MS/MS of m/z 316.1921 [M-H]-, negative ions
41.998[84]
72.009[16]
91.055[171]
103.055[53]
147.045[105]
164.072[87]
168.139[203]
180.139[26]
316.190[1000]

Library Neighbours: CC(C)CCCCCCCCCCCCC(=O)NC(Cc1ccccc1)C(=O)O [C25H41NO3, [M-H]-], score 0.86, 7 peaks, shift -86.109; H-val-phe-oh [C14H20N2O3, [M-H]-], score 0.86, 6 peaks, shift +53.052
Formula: C19H27NO3
Fragments: 168.139 C10H18NO-, 164.072 C9H10NO2-, 147.045 C9H7O2-, 103.055 C8H7-, 91.055 C7H7-, 41.998 CNO-
Diagnostic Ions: 41.998 = cyanate
Smiles: c1(CC(NC(=O)C2CCC(C(C)C)CC2)C(=O)O)ccccc1
Name: nateglinide
Instrument: Orbitrap ID-X, MSn scans merged into one pseudo-MS2
Collision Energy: stepped or merged NCE 20/30/40/45/60
